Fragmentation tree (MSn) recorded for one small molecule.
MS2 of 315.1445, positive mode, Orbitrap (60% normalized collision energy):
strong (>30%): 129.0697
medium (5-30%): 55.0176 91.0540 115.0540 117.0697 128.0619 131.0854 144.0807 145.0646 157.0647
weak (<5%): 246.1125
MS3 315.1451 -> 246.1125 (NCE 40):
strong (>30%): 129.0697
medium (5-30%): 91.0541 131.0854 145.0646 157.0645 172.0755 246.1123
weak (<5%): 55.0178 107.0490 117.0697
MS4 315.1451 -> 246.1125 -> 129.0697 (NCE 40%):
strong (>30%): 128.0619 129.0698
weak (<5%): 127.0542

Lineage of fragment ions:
C16H19N4O3+ -(C2H3N3)-> C14H16NO3+ -(C4H7NO3)-> C10H9+
Adduct: [M+H]+
Formula: C16H18N4O3
Smiles: O=C(O)C1CN(C(=O)CCn2ccnn2)CC1c1ccccc1
